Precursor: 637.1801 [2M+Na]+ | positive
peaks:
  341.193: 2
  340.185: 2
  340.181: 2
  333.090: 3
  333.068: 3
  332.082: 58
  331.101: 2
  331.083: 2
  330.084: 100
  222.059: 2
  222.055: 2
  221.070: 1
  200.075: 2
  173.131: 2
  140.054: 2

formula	C12H14ClN7O
precursor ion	C24H28Cl2N14NaO2+
smiles	O=C(Nc1nnc[nH]1)c1nc(N2CCCCC2)ncc1Cl
name	5-chloro-2-(piperidin-1-yl)-N-(4H-1,2,4-triazol-3-yl)pyrimidine-4-carboxamide
instrument	Bruker timsTOF Pro 2
collision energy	60 eV
ccs	260.7
